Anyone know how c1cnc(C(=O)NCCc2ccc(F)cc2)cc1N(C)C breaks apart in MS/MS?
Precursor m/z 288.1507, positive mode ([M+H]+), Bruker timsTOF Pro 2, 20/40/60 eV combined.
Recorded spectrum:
77.0387:9[C6H5+] 79.0417:9[C5H5N+] 80.0492:4[C5H6N+] 81.0573:4 92.0494:3[C6H6N+] 93.0572:4 94.0652:7 95.0607:3[C5H7N2+] 103.0545:21[C8H7+] 105.0450:2[C6H5N2+] 106.0527:12[C6H6N2+] 121.0764:65[C7H9N2+] 123.0609:25[C8H8F+] 149.0717:3[C8H9N2O+] 270.1409:8[C16H17FN3+] 288.1513:100[C16H19FN3O+]
Ion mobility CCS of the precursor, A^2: 165.1
